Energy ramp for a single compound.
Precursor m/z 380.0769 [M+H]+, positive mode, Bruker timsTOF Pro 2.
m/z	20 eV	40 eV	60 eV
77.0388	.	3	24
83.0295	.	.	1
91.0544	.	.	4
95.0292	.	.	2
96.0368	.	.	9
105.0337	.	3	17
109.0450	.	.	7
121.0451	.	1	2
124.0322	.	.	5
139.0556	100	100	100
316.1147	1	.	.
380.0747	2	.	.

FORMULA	C18H15F2NO4S
SMILES	COc1ccc(CS(=O)(=O)Cc2coc(-c3ccc(F)cc3)n2)cc1F
